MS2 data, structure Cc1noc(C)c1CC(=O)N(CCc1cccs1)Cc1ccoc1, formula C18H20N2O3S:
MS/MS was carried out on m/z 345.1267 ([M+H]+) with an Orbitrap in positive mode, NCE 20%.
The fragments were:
81.033:100 C5H5O+ | 110.060:22 C6H8NO+ | 111.026:70 C6H7S+ | 138.055:12 C7H8NO2+ | 191.052:10 C11H11OS+ | 235.108:84 C12H15N2O3+ | 247.108:22 C13H15N2O3+ | 345.126:49 C18H21N2O3S+
